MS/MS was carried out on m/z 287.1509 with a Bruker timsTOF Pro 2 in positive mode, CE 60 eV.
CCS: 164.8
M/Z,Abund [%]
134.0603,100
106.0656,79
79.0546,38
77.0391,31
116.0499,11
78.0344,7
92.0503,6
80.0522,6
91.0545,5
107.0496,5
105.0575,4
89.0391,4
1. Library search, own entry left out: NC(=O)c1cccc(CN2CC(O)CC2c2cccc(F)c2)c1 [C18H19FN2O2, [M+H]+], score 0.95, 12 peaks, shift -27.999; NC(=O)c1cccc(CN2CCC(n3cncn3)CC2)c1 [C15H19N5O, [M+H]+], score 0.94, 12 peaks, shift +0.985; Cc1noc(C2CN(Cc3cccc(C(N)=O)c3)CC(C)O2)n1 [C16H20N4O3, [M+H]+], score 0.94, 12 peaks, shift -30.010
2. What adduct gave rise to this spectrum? [M+H]+
3. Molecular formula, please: C15H18N4O2
4. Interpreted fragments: 134.0603 C8H8NO+; 106.0656 C7H8N+; 79.0546 C6H7+
5. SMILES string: c1(C(N)=O)cccc(CN(C)Cc2nnc(C3CC3)o2)c1
